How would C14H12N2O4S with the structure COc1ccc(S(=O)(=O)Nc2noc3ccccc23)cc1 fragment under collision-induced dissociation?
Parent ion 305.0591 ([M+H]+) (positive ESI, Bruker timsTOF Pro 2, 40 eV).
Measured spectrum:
198.0796; I=6
197.0850; I=3
171.0111; I=20
135.0555; I=14
123.0446; I=57
107.0499; I=94
95.0499; I=7
92.0264; I=40
79.0549; I=9
77.0393; I=100
